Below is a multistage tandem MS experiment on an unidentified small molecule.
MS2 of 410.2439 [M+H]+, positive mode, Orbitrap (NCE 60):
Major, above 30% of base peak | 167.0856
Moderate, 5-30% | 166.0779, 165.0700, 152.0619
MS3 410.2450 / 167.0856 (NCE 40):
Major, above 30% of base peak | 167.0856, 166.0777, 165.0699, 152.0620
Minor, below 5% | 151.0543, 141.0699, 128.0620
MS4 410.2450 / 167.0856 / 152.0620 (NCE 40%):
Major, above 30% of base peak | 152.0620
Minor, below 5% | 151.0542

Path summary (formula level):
C24H32N3O3+, minus C11H21N3O3 gives C13H11+, minus CH3 gives C12H8+
Elemental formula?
C24H31N3O3
Predicted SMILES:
CCC(C)C(NC(=O)N1CCN(C(c2ccccc2)c2ccccc2)CC1)C(=O)O
